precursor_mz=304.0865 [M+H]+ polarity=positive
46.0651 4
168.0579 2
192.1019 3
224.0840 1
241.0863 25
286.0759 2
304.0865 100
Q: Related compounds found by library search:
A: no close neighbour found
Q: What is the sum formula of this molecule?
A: C14H19Cl2NO2
Q: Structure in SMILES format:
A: O=C(O)CCCc1ccc(N(CCCl)CCCl)cc1
Q: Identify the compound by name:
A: chlorambucil
Q: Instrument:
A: Orbitrap ID-X
Q: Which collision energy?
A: NCE 20
